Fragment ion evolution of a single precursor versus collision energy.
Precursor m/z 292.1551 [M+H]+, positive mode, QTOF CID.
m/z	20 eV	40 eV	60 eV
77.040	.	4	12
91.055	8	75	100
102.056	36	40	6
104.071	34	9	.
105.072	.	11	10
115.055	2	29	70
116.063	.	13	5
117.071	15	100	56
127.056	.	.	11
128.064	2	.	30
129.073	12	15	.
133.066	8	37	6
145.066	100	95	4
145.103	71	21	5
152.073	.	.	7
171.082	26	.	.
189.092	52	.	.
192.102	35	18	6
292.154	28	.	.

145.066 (C10H9O+) rules the low-energy spectrum, and 91.055 (C7H7+) rules the high-energy one.
fragments: 192.102 C11H14NO2+, 189.092 C12H13O2+, 171.082 C12H11O+, 145.103 C11H13+, 145.066 C10H9O+, 133.066 C9H9O+, 128.064 C10H8+, 127.056 C10H7+
formula: C16H21NO4
smiles: N(CC)(CC(=O)O)C(=O)C1CCCOC1c1ccccc1
